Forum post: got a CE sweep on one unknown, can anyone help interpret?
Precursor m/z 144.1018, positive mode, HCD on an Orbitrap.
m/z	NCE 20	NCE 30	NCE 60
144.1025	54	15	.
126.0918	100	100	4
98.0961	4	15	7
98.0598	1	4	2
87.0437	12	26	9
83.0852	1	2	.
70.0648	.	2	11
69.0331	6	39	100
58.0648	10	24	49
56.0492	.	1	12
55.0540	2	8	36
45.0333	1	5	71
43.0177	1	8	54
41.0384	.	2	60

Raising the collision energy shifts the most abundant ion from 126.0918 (C7H12NO+) to 69.0331 (C4H5O+).
adduct: [M+H]+
fragments: 126.0918 C7H12NO+; 98.0961 C6H12N+; 87.0437 C4H7O2+; 70.0648 C4H8N+; 69.0331 C4H5O+; 58.0648 C3H8N+; 56.0492 C3H6N+; 55.0540 C4H7+
formula: C7H13NO2
smiles: C1(CC)NCCC1C(=O)O
